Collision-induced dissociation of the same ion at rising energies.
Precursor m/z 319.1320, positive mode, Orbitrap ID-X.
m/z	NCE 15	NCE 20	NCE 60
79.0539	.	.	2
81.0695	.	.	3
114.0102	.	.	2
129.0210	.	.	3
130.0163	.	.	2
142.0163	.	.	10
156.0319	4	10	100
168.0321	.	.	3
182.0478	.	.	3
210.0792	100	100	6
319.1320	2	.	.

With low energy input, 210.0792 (C10H13ClN3+) is the prominent product ion; with high energy input, 156.0319 (C6H7ClN3+) is.
Question: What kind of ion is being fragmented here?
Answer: [M+H]+
Question: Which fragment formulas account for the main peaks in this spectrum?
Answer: 210.0792 C10H13ClN3+, 156.0319 C6H7ClN3+
Question: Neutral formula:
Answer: C16H19ClN4O
Question: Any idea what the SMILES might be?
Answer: Cc1cccc(OCC2CCCN(c3ncc(Cl)cn3)C2)n1
